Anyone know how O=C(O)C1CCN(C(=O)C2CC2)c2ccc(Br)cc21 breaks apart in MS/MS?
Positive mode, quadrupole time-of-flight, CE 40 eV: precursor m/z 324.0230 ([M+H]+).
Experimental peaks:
69.034,336 "C4H5O+"
130.066,483 "C9H8N+"
131.073,530 "C9H9N+"
170.097,32 "C12H12N+"
177.081,27 "C10H11NO2+"
198.092,41 "C13H12NO+"
209.992,1000 "C9H9BrN+"
